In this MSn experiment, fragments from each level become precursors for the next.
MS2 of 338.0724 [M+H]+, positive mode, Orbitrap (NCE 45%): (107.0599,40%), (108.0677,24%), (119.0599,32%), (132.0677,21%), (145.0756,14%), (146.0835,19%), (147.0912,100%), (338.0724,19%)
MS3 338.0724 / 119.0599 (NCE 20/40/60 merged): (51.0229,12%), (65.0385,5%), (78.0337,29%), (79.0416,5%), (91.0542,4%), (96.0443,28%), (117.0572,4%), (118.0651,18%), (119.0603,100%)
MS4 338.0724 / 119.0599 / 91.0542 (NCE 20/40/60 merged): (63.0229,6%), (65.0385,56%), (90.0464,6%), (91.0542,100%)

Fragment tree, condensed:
C15H17ClN3O2S+, minus C8H10ClNO2S gives C7H7N2+, minus N2 gives C7H7+
1. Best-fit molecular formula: C15H16ClN3O2S
2. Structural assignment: N1(c2ccccn2)CCC(NS(=O)(=O)c2cccc(Cl)c2)C1
